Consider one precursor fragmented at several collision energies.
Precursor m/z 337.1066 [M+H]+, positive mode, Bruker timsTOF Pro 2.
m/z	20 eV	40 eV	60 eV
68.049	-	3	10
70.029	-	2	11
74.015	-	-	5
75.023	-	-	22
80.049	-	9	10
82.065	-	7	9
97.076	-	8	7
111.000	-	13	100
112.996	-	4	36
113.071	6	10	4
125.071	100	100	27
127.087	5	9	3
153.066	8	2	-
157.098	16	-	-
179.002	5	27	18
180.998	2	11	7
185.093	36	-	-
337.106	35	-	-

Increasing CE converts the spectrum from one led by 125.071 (C6H9N2O+) to one led by 111.000 (C6H4Cl+).
Fragments: 179.002 C8H4ClN2O+, 157.098 C7H13N2O2+, 125.071 C6H9N2O+, 113.071 C5H9N2O+, 111.000 C6H4Cl+, 75.023 C6H3+, 70.029 C3H4NO+, 68.049 C4H6N+
Formula: C15H17ClN4O3
Smiles: COCC(=O)N1CCN(c2nc(-c3cccc(Cl)c3)no2)CC1
